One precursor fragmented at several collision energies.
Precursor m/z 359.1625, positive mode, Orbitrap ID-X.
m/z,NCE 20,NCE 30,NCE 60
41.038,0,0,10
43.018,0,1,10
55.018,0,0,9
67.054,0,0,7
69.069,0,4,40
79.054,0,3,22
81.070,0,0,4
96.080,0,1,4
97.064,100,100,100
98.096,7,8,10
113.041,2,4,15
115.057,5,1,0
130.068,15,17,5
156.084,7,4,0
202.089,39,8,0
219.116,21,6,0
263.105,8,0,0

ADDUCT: [M+H]+
FORMULA: C16H26N2O5S
SMILES: C(CCCCSCC(N)C(=O)O)=C(NC(=O)C1CC1(C)C)C(=O)O
NAME: Cilastatin
